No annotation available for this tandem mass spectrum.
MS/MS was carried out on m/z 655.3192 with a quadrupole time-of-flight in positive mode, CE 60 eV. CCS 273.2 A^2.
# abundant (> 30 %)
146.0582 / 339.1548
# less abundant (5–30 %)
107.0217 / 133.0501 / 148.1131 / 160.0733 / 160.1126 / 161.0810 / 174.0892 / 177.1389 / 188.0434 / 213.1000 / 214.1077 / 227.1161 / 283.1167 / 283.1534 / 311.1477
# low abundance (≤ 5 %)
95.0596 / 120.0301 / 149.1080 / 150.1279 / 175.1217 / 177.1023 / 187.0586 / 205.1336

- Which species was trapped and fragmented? [2M+Na]+
- Write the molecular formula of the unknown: C15H20N6O2
- Substructures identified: amide
- Give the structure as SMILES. C1(CCNC(=O)c2cn(Cc3noc(C)n3)nn2)=CCCCC1
